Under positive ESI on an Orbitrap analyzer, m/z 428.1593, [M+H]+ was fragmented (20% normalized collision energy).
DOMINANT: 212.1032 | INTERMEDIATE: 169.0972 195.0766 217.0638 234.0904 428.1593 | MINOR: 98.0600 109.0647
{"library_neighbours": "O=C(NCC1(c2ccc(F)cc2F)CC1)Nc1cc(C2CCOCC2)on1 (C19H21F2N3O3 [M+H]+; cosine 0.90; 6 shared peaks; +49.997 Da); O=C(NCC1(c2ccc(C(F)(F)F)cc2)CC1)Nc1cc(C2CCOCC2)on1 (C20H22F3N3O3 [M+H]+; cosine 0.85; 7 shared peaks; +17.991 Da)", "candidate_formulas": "C20H21F4N3O3 (+0.3 ppm), C16H30Cl2F3NO4 (+3.8 ppm), C19H26ClF4NO3 (-4.0 ppm); 89 CHNOPSFCl formulas within 5 ppm", "formula": "C20H21F4N3O3", "fragments": "234.0904 C11H12F4N+; 217.0638 C11H9F4+; 212.1032 C9H14N3O3+; 195.0766 C9H11N2O3+; 169.0972 C8H13N2O2+", "smiles": "N(C(=O)NCC1(c2cc(F)cc(C(F)(F)F)c2)CC1)c1cc(C2CCOCC2)on1"}
